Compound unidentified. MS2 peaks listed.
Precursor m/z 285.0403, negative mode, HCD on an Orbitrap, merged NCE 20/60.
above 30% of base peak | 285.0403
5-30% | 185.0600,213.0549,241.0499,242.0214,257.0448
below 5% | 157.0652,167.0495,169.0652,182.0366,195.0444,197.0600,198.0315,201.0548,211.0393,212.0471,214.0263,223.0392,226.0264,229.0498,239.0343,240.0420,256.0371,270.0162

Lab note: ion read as [M-H]-, so M = 285.0403 + 1.0073 = 286.0476 Da.
Candidates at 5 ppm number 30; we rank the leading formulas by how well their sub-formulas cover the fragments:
C15H10O6 -0.6 ppm, 100%
C13H12F2O3S +0.2 ppm, 95%
C7H12ClFN4O5 -1.6 ppm, 91%
C7H11F5O6 0.0 ppm, 63%
C6H12F2N6OS2 -2.2 ppm, 43%
Given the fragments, C15H10O6 is the most plausible formula (-0.6 ppm; RDBE 11).
Formulas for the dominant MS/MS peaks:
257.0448 C14H9O5-, loss of carbon monoxide (CO)
242.0214 C13H6O5-, loss of C2H3O
241.0499 C14H9O4-, loss of CO2
229.0498 C13H9O4-, loss of C2O2
213.0549 C13H9O3-, loss of C2O3
198.0315 C12H6O3-, loss of C3H3O3
Which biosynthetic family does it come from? Polyketides > Polycyclic aromatic polyketides
Usual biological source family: Rubiaceae
Compound: 3-hydroxymorindone. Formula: C15H10O6. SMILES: c1(O)c(O)ccc2c1C(=O)c1cc(O)c(C)c(O)c1C2=O.
